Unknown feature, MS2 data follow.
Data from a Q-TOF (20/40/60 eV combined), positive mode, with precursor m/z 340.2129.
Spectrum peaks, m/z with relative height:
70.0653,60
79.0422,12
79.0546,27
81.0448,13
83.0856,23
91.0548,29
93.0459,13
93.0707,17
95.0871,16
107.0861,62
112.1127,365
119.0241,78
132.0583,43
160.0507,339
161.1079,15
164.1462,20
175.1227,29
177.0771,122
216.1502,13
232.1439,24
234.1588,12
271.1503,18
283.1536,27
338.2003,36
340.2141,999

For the [M+H]+ case the neutral comes to 340.2129 - 1.0073 = 339.2056 Da.
Formula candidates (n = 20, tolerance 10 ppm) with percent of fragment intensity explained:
C19H25N5O -0.8 ppm, 97%
C11H27ClFN9 -1.7 ppm, 72%
C14H25F4N5 +3.0 ppm, 87%
C16H26FN5O2 -4.2 ppm, 73%
Since C19H25N5O explains more fragment intensity than any rival, it was chosen (-0.8 ppm, RDBE 10).
Proposed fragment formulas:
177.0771 C8H9N4O+, loss of C11H17N
160.0507 C8H6N3O+, loss of C11H20N2
112.1127 C7H14N+, loss of C12H12N4O
107.0861 C8H11+, loss of C11H15N5O
70.0653 C4H8N+, loss of C15H18N4O
In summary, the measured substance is Cc1nnc2ccc(C(=O)NC3C4CCCC3CN(C3CC3)C4)cn12, of composition C19H25N5O.
